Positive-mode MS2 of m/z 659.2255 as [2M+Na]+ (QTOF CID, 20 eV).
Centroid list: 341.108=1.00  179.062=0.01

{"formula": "C12H22N4O2S2", "groups": "alcohol, tertiary amine, thioether, morpholine", "smiles": "CSc1nnc(CN(C)CC(O)CN2CCOCC2)s1"}
